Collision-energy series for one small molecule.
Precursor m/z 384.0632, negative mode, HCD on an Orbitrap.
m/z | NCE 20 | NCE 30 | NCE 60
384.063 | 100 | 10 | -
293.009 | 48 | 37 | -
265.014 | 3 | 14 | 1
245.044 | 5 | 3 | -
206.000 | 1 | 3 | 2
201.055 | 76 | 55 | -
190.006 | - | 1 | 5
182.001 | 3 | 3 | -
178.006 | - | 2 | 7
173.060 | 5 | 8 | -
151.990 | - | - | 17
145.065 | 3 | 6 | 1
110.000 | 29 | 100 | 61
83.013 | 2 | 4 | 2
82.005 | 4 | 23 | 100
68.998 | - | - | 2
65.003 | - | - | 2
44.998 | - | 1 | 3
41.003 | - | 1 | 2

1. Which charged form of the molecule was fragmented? [M-H]-
2. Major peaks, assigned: 293.009 C13H8ClNO5-
3. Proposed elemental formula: C20H16ClNO5
4. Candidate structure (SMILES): COc1ccc(Cl)cc1NC(=O)c1cc(=O)c(OCc2ccccc2)co1
